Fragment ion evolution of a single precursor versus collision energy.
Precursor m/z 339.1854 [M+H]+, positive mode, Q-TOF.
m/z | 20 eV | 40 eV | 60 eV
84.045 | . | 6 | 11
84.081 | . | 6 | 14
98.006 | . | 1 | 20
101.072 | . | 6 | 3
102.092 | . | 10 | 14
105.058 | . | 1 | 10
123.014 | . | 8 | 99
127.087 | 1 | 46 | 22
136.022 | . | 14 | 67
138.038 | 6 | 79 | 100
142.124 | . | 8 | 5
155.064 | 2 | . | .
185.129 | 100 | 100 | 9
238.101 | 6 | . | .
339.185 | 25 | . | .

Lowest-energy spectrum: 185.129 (C9H17N2O2+) on top. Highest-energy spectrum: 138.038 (C7H8NS+) on top.
What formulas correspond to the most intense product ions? 185.129 C9H17N2O2+; 138.038 C7H8NS+; 136.022 C7H6NS+; 127.087 C6H11N2O+; 123.014 C6H5NS+; 102.092 C5H12NO+; 98.006 C4H4NS+; 84.081 C5H10N+. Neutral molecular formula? C16H26N4O2S. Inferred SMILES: n1ccsc1C(NC(=O)NCC(C)N1CCOCC1C)C1CC1. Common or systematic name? 3-[cyclopropyl(1,3-thiazol-2-yl)methyl]-1-[2-(3-methylmorpholin-4-yl)propyl]urea.
